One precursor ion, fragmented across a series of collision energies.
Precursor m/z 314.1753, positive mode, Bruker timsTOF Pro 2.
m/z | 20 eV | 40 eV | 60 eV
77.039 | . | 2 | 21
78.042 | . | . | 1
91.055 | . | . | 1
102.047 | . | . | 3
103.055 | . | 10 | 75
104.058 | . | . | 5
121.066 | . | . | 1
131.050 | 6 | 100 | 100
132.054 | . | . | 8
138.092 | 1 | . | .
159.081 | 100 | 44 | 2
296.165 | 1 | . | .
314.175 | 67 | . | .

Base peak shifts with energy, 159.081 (C11H11O+) first, then 131.050 (C9H7O+) at the top of the ramp.
Adduct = [M+H]+
Formula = C19H23NO3
Smiles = O=C(O)C1CN(C(=O)c2ccc(C3CCC3)cc2)CC1C1CC1
